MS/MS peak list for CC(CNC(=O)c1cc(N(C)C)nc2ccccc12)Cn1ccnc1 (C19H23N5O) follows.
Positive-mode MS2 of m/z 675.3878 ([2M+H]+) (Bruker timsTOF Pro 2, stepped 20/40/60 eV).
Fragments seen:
| m/z | rel. int. | ion |
|---|---|---|
| 338.197 | 100 | C19H24N5O+ |
| 270.160 | 46 | C16H20N3O+ |
| 199.086 | 24 | C12H11N2O+ |
| 228.113 | 3 | C13H14N3O+ |
Collision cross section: 246.1
